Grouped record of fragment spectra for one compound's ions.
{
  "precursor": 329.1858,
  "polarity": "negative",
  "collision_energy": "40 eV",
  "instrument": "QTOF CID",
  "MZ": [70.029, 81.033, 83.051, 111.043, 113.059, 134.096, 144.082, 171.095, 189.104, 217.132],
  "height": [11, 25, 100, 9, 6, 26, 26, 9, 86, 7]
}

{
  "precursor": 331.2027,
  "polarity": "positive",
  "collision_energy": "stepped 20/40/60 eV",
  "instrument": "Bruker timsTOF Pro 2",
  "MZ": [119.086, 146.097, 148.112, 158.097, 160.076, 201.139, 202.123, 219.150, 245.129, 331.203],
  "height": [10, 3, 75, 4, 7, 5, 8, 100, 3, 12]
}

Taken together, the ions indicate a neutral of 330.1931 from 329.1858 as [M-H]-, 330.1954 from 331.2027 as [M+H]+.
{"formula": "C19H26N2O3", "fragments": "from the [M+H]+ precursor, 219.150 C13H19N2O+, 202.123 C13H16NO+, 160.076 C10H10NO+, 148.112 C10H14N+, 119.086 C9H11+", "smiles": "Cc1cc(C)c(N2CCC(NC(=O)C3(O)CCCC3)C2=O)c(C)c1", "name": "1-hydroxy-N-[2-oxo-1-(2,4,6-trimethylphenyl)pyrrolidin-3-yl]cyclopentane-1-carboxamide"}
